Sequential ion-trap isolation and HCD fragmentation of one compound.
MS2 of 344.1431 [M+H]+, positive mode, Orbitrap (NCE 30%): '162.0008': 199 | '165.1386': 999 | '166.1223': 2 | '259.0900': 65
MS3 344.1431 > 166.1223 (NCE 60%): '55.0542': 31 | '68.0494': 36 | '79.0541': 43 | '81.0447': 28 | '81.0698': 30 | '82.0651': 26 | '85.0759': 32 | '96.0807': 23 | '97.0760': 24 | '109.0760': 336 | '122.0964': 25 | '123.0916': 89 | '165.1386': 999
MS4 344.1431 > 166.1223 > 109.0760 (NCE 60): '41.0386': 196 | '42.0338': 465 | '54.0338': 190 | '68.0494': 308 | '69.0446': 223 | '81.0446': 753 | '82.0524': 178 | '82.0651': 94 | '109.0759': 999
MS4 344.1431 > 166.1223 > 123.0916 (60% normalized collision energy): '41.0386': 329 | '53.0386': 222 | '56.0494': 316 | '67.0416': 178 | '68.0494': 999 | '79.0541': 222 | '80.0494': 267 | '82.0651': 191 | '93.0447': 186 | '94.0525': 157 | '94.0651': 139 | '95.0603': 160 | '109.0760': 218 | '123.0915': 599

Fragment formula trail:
C18H22N3O2S+ -(C8H6N2OS)-> C10H16NO+
1. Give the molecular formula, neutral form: C18H21N3O2S
2. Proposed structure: O=C1CCCN1CC1CCCCN1C(=O)c1ccc2scnc2c1
